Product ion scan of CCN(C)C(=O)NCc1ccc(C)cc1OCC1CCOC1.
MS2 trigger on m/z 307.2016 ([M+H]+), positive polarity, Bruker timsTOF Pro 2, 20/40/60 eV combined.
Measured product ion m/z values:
dominant: m/z 135.081 [C9H11O+] / 161.097 [C11H13O+] / 187.112 [C13H15O+] / 205.123 [C13H17O2+]
intermediate: m/z 83.049 [C5H7O+] / 86.060 [C4H8NO+] / 159.081 [C11H11O+] / 172.089 [C12H12O+]
